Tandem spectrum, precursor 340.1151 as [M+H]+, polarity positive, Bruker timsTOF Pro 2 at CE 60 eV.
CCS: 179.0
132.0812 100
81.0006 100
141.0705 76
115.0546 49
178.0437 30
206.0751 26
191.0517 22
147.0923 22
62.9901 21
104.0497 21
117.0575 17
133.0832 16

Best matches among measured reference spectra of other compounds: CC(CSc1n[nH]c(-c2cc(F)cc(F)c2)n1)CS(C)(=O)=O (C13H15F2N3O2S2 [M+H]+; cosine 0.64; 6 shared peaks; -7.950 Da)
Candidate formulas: C15H21N3O2S2 (+0.9 ppm), C8H18F4N5O3P (-1.5 ppm), C13H23FNO4PS (+2.6 ppm), C11H22Cl2F3N3O (-4.1 ppm), C7H17F4N7O2S (-6.6 ppm); 72 CHNOPSFCl formulas within 10 ppm
What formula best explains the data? C15H21N3O2S2
State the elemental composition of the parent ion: C15H22N3O2S2+
Identify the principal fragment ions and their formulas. 206.0751 C10H12N3S+; 178.0437 C8H8N3S+; 81.0006 CH5O2S+
Give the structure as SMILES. CCc1ccc(-c2nnc(SCC(C)CS(C)(=O)=O)[nH]2)cc1
